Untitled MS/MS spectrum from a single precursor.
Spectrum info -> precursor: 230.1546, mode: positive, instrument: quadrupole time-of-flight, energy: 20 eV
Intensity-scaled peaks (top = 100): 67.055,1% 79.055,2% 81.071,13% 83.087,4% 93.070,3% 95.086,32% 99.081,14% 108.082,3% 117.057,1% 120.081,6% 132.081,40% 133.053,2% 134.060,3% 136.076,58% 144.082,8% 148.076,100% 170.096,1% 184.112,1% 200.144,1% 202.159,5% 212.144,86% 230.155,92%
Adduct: [M+H-NH3]+
Formula: C15H22N2O
Smiles: C1CCC(CNc2cccc(C)c2C(N)=O)CC1
